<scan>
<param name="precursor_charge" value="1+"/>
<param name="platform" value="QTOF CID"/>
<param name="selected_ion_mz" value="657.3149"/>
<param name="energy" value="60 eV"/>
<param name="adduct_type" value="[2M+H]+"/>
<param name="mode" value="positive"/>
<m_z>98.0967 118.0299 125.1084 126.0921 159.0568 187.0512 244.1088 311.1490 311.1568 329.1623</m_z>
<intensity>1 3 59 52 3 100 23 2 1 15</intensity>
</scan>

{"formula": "C17H20N4O3", "precursor_ion": "C34H41N8O6+", "fragments": "187.0512 C10H7N2O2+; 126.0921 C7H12NO+; 125.1084 C7H13N2+", "smiles": "Cc1nc2cc(C(=O)NC(C)CN3CCCC3=O)ccc2c(=O)[nH]1"}
